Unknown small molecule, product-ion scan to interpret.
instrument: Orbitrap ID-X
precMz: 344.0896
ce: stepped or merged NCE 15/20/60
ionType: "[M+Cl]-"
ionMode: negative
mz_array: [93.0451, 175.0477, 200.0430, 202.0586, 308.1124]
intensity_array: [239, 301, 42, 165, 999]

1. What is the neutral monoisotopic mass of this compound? 309.1201
2. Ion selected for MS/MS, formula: C14H14ClF3N5-
3. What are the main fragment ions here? 308.1124 C14H13F3N5-
4. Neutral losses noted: ClH (hydrogen chloride) to 308.1124
5. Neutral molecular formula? C14H14F3N5
6. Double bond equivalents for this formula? 9
7. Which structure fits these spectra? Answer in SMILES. FC(F)(F)c1cc(NC2CN(c3ccccn3)C2)nc(C)n1
